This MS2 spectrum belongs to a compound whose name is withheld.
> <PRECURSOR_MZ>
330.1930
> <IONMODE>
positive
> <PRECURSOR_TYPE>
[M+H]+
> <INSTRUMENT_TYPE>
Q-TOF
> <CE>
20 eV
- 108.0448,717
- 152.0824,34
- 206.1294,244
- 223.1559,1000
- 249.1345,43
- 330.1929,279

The [M+H]+ assignment implies a neutral mass of 330.1930 - 1.0073 = 329.1857 Da.
10 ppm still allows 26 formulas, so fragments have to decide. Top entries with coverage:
C17H23N5O2 +1.7 ppm, 100%
C12H24ClN9 +4.3 ppm, 100%
C16H27NO6 +5.7 ppm, 100%
Both C17H23N5O2 and C12H24ClN9 account for the product ions equally. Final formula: C17H23N5O2 (+1.7 ppm, RDBE 9).
Reading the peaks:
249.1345 C12H17N4O2+, loss of C5H7N
223.1559 C11H19N4O+, loss of C6H5NO
206.1294 C11H16N3O+, loss of C6H8N2O
152.0824 C7H10N3O+, loss of C10H14N2O
108.0448 C6H6NO+, loss of C11H18N4O
Pieces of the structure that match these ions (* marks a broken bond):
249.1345 *C(=O)NC1CCN(c2nccn(CC)c2=O)CC1
223.1559 *NC1CCN(c2nccn(CC)c2=O)CC1
108.0448 *C(=O)c1cc[nH]c1C
The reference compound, CCn1ccnc(N2CCC(NC(=O)c3cc[nH]c3C)CC2)c1=O, has the formula C17H23N5O2.
